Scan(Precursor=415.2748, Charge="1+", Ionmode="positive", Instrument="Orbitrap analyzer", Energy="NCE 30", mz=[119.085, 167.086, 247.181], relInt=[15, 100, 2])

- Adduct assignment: [M+H]+
- Deduce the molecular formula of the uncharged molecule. C28H34N2O
- Main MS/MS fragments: 167.086 C13H11+, 119.085 C9H11+
- Predicted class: Diphenylmethanes
- Inferred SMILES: c1cccc(CCCN2CCN(CCOC(c3ccccc3)c3ccccc3)CC2)c1
